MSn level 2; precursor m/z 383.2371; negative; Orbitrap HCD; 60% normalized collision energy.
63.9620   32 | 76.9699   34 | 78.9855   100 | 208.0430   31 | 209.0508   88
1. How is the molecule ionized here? [M-H]-
2. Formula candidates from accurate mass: C20H36N2O3S (-0.7 ppm), C28H32O (-2.4 ppm), C20H34ClFN4 (-3.2 ppm), C17H37FN2O4S (-3.7 ppm); 21 CHNOPSFCl formulas within 5 ppm
3. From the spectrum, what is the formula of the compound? C20H36N2O3S
4. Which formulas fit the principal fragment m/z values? 209.0508 C10H11NO2S-; 78.9855 CH3O2S-; 76.9699 CHO2S-
5. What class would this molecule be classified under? Benzenoids > Benzene and substituted derivatives > Phenylbutylamines
6. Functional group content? alcohol; tertiary amine; aniline nitrogen; sulfonamide; benzene ring
7. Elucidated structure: CCCCCCCN(CC)CCCC(O)c1ccc(NS(C)(=O)=O)cc1
8. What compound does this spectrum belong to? Ibutilide
